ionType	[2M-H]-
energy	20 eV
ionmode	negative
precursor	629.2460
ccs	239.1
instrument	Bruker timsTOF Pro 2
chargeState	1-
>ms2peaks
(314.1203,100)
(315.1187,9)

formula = C18H18FNO3
fragments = 314.1203 C18H17FNO3-
